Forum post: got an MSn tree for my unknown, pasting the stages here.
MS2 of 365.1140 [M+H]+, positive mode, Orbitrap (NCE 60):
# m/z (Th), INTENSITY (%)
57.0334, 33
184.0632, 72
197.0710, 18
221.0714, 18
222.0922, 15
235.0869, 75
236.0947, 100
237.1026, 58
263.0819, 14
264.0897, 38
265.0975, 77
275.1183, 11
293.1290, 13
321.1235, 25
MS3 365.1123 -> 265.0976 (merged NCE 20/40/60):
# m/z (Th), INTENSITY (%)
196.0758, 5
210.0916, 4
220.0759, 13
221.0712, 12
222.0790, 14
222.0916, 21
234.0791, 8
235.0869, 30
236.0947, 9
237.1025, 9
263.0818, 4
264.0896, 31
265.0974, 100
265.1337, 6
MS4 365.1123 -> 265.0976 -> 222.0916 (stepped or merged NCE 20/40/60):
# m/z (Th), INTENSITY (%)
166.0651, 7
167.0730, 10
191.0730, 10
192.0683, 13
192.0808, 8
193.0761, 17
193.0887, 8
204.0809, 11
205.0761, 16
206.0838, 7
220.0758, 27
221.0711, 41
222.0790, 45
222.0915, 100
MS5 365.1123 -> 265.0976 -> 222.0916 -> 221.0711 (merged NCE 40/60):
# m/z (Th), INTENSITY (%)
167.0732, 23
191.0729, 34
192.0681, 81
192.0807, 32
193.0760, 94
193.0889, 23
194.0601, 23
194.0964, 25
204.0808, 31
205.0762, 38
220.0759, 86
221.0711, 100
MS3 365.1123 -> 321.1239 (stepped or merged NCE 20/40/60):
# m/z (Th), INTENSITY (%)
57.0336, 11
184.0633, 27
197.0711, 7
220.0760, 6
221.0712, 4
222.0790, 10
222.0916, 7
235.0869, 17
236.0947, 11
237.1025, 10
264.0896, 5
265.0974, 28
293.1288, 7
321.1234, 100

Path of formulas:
C20H17N2O5+ -(C4H4O3)-> C16H13N2O2+ -(CHNO)-> C15H12NO+
C20H17N2O5+ -(CO2)-> C19H17N2O3+
formula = C20H16N2O5
smiles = c12cc3c(nc1cccc2O)-c1cc2c(c(=O)n1C3)COC(=O)C2(O)CC
